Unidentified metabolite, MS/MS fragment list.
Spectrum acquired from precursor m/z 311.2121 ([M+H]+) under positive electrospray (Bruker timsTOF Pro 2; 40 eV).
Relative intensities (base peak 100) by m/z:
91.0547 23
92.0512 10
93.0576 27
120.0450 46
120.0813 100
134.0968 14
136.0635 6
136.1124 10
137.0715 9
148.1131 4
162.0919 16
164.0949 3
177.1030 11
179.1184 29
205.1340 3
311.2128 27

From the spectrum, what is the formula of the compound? C20H26N2O
Tentative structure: CC(CCc1ccccc1)NC(=O)C(c1cccnc1)C(C)C
